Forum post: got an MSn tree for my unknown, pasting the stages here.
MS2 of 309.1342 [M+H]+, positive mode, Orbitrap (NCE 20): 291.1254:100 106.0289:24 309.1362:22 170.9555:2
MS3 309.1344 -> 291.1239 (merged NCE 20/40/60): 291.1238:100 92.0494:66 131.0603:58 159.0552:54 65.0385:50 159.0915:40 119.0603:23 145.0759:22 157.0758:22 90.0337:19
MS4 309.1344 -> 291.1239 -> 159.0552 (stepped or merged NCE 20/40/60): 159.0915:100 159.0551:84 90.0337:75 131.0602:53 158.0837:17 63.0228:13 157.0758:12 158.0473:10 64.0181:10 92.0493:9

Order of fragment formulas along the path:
C17H17N4O2+ -(H2O)-> C17H15N4O+
formula: C17H16N4O2
smiles: Cc1c(NC(=O)c2cccnc2)c(=O)n(-c2ccccc2)n1C
name: nifenazone
